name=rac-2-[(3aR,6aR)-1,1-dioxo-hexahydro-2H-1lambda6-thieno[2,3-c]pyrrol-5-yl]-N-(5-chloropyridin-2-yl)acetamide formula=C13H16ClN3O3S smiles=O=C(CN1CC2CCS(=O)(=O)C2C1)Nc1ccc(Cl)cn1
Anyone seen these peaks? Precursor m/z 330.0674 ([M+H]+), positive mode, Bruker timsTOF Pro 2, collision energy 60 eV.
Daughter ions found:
       m/e  Abundance Annotation
================================
   79.0558          5      C6H7+
   80.0510         26     C5H6N+
   81.0584        100     C5H7N+
   82.0670          4     C5H8N+
   94.0666          4     C6H8N+
  108.0814         24    C7H10N+
  109.0898         18    C7H11N+
  111.9958         28
  114.0114          4
  141.0222         56  C6H6ClN2+
  169.0181         16
  174.0596         29 C7H12NO2S+
